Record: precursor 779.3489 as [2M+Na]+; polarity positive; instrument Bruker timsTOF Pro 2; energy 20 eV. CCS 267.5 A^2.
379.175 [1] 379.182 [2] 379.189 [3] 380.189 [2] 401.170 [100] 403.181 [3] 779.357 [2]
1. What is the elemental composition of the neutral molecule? C20H22N6O2
